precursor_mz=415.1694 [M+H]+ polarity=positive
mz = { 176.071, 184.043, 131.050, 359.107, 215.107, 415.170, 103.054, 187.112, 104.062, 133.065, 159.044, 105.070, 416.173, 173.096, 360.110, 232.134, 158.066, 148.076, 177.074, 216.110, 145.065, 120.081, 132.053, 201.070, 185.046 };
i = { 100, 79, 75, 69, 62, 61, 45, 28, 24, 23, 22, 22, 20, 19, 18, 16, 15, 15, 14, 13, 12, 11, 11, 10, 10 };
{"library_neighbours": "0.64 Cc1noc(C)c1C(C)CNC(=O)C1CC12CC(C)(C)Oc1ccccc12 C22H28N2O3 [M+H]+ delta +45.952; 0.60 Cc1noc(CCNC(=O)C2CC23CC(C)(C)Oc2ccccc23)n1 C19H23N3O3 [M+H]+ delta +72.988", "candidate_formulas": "C22H26N2O4S (+1.9 ppm), C9H23ClF4N10O2 (-2.1 ppm), C16H26ClF3N4O3 (-5.9 ppm), C14H24F6N2O5 (+7.7 ppm), C19H28ClFN4OS (-8.5 ppm); 155 CHNOPSFCl formulas within 10 ppm", "formula": "C22H26N2O4S", "fragments": "359.107 C18H19N2O4S+, 215.107 C14H15O2+, 184.043 C8H10NO2S+, 176.071 C10H10NO2+, 131.050 C9H7O+", "smiles": "CC(NC(=O)C1CC12CC(C)(C)Oc1ccccc12)c1cccc(S(N)(=O)=O)c1", "instrument": "Bruker timsTOF Pro 2", "collision_energy": "20/40/60 eV combined", "ccs": "193.0"}
